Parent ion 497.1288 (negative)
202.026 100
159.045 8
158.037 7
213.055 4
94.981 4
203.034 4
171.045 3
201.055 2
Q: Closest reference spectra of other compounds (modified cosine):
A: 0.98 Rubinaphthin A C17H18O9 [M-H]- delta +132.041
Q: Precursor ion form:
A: [M-H]-
Q: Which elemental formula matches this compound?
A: C22H26O13
Q: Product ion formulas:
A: 202.026 C11H6O4-; 159.045 C10H7O2-; 158.037 C10H6O2-
Q: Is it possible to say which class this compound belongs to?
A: Carbohydrates and carbohydrate conjugates
Q: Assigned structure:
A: O=C(O)c1cc(OC2OC(COC3OCC(O)C(O)C3O)C(O)C(O)C2O)c2ccccc2c1O
Q: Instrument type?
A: Orbitrap ID-X
Q: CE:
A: 45% (normalized)
